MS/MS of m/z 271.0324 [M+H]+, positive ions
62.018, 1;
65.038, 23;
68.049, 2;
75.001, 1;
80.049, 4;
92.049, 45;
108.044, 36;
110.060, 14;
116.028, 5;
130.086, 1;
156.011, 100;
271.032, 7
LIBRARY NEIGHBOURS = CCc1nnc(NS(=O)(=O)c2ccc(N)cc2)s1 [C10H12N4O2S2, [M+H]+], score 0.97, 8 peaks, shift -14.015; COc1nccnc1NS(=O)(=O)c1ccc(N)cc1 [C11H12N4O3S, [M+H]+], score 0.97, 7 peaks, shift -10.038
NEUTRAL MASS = 270.0245
FORMULA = C9H10N4O2S2
FRAGMENTS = 156.011 C6H6NO2S+, 116.028 C3H6N3S+, 92.049 C6H6N+
CLASS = Benzene and substituted derivatives / Benzenesulfonamides
GROUPS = aniline nitrogen, sulfonamide, benzene ring
SMILES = Nc1ccc(S(=O)(=O)Nc2nnc(C)s2)cc1
NAME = sulfamethizole
INSTRUMENT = Orbitrap ID-X
COLLISION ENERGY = merged NCE 20/30/60
